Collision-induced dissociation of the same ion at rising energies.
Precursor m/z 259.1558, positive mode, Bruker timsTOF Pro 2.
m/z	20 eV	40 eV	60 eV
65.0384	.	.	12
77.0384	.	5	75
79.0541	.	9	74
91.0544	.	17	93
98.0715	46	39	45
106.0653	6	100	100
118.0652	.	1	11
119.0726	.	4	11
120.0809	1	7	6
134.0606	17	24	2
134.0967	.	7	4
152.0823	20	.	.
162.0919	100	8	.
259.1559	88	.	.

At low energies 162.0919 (C10H12NO+) dominates the spectrum; 106.0653 (C7H8N+) does so at high energies.
What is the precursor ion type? [M+H]+. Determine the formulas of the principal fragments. 162.0919 C10H12NO+, 152.0823 C7H10N3O+, 134.0606 C8H8NO+, 119.0726 C8H9N+, 118.0652 C8H8N+, 106.0653 C7H8N+, 98.0715 C4H8N3+, 91.0544 C7H7+. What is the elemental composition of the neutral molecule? C14H18N4O. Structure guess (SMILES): O=C(CCn1nc(C)nc1C)Nc1ccc(C)cc1.
